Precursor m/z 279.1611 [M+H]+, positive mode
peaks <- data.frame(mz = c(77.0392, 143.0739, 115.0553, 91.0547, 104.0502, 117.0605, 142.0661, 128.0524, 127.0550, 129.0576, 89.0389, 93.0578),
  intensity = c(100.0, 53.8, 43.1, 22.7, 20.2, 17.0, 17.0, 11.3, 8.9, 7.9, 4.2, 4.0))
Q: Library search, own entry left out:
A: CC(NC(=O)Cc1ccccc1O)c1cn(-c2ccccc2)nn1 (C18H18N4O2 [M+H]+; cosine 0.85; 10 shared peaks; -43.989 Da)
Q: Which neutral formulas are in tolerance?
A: C14H27FS2 (0.0 ppm), C14H19FN4O (-1.7 ppm), C17H18N4 (+2.4 ppm), C12H24FN2O2P (-7.6 ppm), C13H24ClFN2O (-8.3 ppm); 15 CHNOPSFCl formulas within 10 ppm
Q: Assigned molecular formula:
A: C17H18N4
Q: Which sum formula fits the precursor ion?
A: C17H19N4+
Q: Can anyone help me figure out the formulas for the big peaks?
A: 115.0553 C9H7+, 91.0547 C7H7+, 77.0392 C6H5+
Q: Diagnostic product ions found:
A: 77.0392 = phenyl
Q: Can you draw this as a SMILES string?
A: Cc1cccc(NC(C)c2cn(-c3ccccc3)nn2)c1
Q: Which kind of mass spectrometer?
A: Bruker timsTOF Pro 2
Q: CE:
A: 60 eV
Q: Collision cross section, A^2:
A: 169.8
